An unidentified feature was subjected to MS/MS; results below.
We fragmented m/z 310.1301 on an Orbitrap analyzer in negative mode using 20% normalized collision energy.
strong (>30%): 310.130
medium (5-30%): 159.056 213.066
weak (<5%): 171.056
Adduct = [M-H]-
Formula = C16H17N5O2
Smiles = Cn1cc(NC(=O)CCCc2nc(=O)c3ccccc3[nH]2)cn1
